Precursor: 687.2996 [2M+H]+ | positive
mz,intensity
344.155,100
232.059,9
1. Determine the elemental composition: C17H21N5OS
2. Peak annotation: 344.155 C17H22N5OS+
3. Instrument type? Bruker timsTOF Pro 2
4. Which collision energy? 20 eV
5. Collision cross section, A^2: 234.9
